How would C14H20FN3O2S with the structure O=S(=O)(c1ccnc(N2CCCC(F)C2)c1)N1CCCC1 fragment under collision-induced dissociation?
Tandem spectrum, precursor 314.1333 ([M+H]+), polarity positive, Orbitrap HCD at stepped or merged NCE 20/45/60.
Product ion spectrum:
133.0759: 123 (C8H9N2+)
160.0994: 306 (C10H12N2+)
161.1073: 135 (C10H13N2+)
176.1183: 98
202.1339: 139
230.1653: 101
294.1277: 160 (C14H20N3O2S+)
314.1350: 1000 (C14H21FN3O2S+)
